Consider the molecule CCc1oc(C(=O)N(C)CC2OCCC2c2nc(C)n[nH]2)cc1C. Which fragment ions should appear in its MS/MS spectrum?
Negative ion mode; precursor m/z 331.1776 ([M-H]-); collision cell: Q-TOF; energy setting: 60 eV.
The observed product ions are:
m/z (Th):
109.0658; 134.0700; 134.0742
rel_int:
100; 8; 17
ion:
C7H9O-; -; C7H8N3-
CCS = 191.8
